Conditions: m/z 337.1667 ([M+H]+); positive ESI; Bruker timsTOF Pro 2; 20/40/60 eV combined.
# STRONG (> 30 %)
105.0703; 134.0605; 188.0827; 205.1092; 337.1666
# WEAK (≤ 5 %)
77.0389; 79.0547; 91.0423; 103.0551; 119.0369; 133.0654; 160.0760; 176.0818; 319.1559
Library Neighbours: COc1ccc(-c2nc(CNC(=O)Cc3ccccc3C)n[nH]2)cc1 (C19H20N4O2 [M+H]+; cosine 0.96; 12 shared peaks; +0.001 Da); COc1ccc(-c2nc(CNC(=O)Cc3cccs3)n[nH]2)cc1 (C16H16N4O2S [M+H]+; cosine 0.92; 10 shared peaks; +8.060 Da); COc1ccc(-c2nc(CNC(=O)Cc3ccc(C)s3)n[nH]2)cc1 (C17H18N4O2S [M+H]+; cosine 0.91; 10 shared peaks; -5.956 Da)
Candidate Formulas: C8H23ClF2N8O2 (-1.9 ppm), C19H20N4O2 (+2.4 ppm), C19H28OS2 (+3.8 ppm); 43 CHNOPSFCl formulas within 10 ppm
Formula: C19H20N4O2
Fragments: 205.1092 C10H13N4O+, 188.0827 C10H10N3O+, 134.0605 C8H8NO+
Smiles: COc1ccc(-c2nc(CNC(=O)Cc3ccc(C)cc3)n[nH]2)cc1
